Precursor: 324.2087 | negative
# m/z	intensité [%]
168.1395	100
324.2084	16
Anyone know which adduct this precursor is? [M-H]-. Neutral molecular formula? C20H27N3O. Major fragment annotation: 168.1395 C10H18NO-. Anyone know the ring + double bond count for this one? 9. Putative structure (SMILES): CN(Cc1nc(-c2ccccc2)c[nH]1)C(=O)C(C)(C)C1CCCC1. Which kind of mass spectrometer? Bruker timsTOF Pro 2. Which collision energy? 20 eV. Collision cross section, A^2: 182.9.
